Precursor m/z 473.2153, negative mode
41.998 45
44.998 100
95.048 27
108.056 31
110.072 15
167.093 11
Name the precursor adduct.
[M+HCOO]-
What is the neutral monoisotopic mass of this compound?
428.2172
Possible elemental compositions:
C21H28N6O4 (-0.2 ppm), C16H28F4N6O3 (+2.8 ppm), C18H35ClF2N4OS (-4.0 ppm), C23H37ClO3S (+4.4 ppm), C20H33ClN4O4 (-4.5 ppm); 60 CHNOPSFCl formulas within 5 ppm
Formula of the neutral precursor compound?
C21H28N6O4
Deduce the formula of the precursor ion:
C22H29N6O6-
Which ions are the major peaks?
110.072 C5H8N3-, 108.056 C5H6N3-, 95.048 C4H5N3-, 41.998 CNO-
Any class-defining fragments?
41.998 = cyanate
Does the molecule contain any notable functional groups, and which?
amide; urea; benzene ring; pyrazole
What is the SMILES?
CNC(=O)Cn1nc(NC(=O)NC(C)c2ccc(OCC(=O)NC3CC3)cc2)cc1C
Instrument:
Orbitrap ID-X
Which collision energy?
NCE 60%
